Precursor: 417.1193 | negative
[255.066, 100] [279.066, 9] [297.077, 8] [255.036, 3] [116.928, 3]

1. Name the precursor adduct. [M-H]-
2. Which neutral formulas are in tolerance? C21H22O9 (+0.5 ppm), C25H23ClN2S (-1.1 ppm), C14H22N6O7S (-1.2 ppm), C22H24ClFN2OS (-3.9 ppm), C14H26Cl2F2N6S (-4.5 ppm); 109 CHNOPSFCl formulas within 5 ppm
3. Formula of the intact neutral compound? C21H22O9
4. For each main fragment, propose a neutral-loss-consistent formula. 297.077 C17H13O5-; 279.066 C17H11O4-; 255.066 C15H11O4-
5. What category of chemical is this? Phenylpropanoids and polyketides / Flavonoids
6. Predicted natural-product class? Shikimates and Phenylpropanoids; Flavonoids
7. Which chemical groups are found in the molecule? ketone; phenol; alcohol; glycoside; benzene ring
8. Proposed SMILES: O=C1CC(c2ccccc2)Oc2cc(OC3OC(CO)C(O)C(O)C3O)cc(O)c21
9. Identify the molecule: Pinocembrin-7-O-D-glucoside
10. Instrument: Orbitrap ID-X
11. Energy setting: NCE 30%
